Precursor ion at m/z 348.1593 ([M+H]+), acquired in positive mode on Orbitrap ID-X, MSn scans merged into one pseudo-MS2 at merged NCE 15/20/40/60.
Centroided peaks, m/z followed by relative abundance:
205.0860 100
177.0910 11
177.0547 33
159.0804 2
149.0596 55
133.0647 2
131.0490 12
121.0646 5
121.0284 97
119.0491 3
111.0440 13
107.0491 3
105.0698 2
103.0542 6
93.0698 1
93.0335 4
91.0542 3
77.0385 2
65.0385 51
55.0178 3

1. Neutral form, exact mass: 347.1521
2. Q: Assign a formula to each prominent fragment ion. 205.0860 C12H13O3+, 177.0910 C11H13O2+, 177.0547 C10H9O3+, 149.0596 C9H9O2+, 131.0490 C9H7O+, 121.0284 C7H5O2+, 103.0542 C8H7+, 65.0385 C5H5+
3. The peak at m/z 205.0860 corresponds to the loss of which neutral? C10H9N
4. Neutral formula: C22H21NO3
5. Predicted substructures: amide, ketone, benzene ring
6. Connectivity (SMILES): CCOc1ccc(C(=O)CCC(=O)Nc2cccc3ccccc23)cc1
